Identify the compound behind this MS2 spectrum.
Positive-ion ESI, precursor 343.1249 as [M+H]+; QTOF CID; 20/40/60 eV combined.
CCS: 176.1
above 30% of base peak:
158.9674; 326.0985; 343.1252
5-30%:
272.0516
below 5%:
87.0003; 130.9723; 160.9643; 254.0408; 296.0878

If [M+H]+ is correct, the neutral compound is 343.1249 - 1.0073 = 342.1176 Da.
formula_candidates=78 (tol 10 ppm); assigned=C16H23ClN2O2S; error=+2.2 ppm; rdbe=6
The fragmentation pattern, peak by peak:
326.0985 C16H21ClNO2S+, loss of ammonia (H3N)
272.0516 C12H15ClNO2S+, loss of C4H9N
158.9674 C6H4ClOS+, loss of C10H20N2O
130.9723 C5H4ClS+, loss of C11H20N2O2
Give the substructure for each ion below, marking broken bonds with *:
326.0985 *C1CCOC(C2CCN(C(=O)c3scc(C)c3Cl)CC2)C1
272.0516 *OC(*)C1CCN(C(=O)c2scc(C)c2Cl)CC1
158.9674 *C(=O)c1scc(C)c1Cl
130.9723 *c1scc(C)c1Cl
The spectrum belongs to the C16H23ClN2O2S compound Cc1csc(C(=O)N2CCC(C3CC(N)CCO3)CC2)c1Cl.
